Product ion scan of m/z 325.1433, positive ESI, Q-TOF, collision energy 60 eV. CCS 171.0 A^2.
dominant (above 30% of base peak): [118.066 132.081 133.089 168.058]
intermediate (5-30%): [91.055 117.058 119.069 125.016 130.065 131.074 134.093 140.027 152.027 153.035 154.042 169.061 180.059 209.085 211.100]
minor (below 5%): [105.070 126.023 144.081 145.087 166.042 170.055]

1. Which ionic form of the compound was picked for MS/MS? [M+H]+
2. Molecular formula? C15H21ClN4O2
3. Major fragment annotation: 211.100 C11H16ClN2+, 168.058 C9H11ClN+, 154.042 C8H9ClN+, 152.027 C8H7ClN+, 133.089 C9H11N+, 132.081 C9H10N+, 118.066 C8H8N+, 117.058 C8H7N+
4. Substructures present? amide; aniline nitrogen; urea; benzene ring; piperazine; aryl chloride
5. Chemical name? [(2S)-1-[4-(3-chloro-2-methylphenyl)piperazin-1-yl]-1-oxopropan-2-yl]urea
6. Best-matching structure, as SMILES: Cc1c(Cl)cccc1N1CCN(C(=O)C(C)NC(N)=O)CC1
